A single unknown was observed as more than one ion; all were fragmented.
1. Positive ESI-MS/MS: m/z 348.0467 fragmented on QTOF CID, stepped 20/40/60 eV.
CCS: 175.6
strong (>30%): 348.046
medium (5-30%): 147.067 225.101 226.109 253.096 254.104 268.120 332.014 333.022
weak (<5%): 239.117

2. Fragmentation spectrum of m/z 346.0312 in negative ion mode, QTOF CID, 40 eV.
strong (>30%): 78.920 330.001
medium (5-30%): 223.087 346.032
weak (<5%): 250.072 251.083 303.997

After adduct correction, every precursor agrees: 347.0394 from 348.0467 as [M+H]+, 347.0385 from 346.0312 as [M-H]-.
Best-fit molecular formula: C14H14BrN5O
Give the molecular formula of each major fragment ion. from the [M-H]- precursor, 330.001 C13H9BrN5O-, 251.083 C13H9N5O-, 78.920 Br-
Proposed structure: COc1cc(Nc2nc(C)nc3c2cnn3C)ccc1Br
